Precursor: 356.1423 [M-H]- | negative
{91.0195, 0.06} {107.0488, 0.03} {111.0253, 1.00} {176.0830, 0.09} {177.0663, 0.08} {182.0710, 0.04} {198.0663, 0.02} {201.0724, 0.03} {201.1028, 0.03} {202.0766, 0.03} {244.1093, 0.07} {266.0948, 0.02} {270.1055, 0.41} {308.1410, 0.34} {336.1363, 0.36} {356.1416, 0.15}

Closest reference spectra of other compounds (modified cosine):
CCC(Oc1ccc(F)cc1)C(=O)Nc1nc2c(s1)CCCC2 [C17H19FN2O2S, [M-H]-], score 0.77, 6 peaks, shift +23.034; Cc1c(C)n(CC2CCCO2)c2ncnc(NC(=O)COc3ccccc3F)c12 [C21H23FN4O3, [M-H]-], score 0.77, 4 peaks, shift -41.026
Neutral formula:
C19H20FN3O3
What's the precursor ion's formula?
C19H19FN3O3-
What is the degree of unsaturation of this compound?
11
Please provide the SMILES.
CCC(Oc1ccccc1F)C(=O)Nc1ccc(NC(=O)C2CC2)nc1
Which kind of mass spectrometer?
Bruker timsTOF Pro 2
CE:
stepped 20/40/60 eV
CCS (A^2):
194.2
